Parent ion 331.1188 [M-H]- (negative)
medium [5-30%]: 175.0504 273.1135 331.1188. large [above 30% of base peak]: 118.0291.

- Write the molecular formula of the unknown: C19H16N4O2
- Which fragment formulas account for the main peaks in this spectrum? 273.1135 C17H13N4-, 118.0291 C7H4NO-
- In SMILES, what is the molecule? Cn1cc(C=NNC(=O)COc2ccccc2C#N)c2ccccc21
- Identified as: 2-(2-cyanophenoxy)-N'-[(1-methyl-1H-indol-3-yl)methylene]acetohydrazide
- MS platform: Orbitrap ID-X
- Energy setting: NCE 15
